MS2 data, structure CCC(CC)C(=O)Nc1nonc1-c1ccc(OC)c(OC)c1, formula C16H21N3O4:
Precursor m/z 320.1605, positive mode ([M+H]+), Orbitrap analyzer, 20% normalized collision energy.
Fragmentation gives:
mz = [290.1625, 71.0854, 163.0627, 222.0873, 320.1599, 261.1234, 275.1388, 193.0731, 205.0609, 43.0542, 180.0654, 99.0804, 204.0766]
intensity = [1000, 449, 409, 204, 129, 122, 68, 58, 48, 32, 32, 31, 25]
ann = ["", "C5H11+", "", "C10H12N3O3+", "C16H22N3O4+", "", "", "", "C10H9N2O3+", "C3H7+", "", "C6H11O+", "C10H10N3O2+"]
